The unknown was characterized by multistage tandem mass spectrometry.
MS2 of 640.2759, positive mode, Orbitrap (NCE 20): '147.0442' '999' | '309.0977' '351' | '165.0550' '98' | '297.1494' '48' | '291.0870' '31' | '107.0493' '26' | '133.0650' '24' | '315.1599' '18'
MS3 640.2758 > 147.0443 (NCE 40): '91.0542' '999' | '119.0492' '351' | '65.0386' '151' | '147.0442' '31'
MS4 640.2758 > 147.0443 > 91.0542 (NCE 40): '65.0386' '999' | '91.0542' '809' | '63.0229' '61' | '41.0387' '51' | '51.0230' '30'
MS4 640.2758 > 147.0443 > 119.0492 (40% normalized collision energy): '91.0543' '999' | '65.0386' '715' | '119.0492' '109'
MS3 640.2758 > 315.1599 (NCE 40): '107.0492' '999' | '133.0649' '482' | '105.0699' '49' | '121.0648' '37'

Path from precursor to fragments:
C34H42NO11+ -(C25H35NO9)-> C9H7O2+ -(C2O2)-> C7H7+
C34H42NO11+ -(C25H35NO9)-> C9H7O2+ -(CO)-> C8H7O+
C34H42NO11+ -(C15H19NO7)-> C19H23O4+
{"adduct": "[M+NH4]+", "formula": "C34H38O11", "class": "Linear diarylheptanoids", "smiles": "O=C(CCc1ccc(O)cc1)CC(CCc1ccc(O)cc1)OC1OC(COC(=O)C=Cc2ccc(O)cc2)C(O)C(O)C1O"}
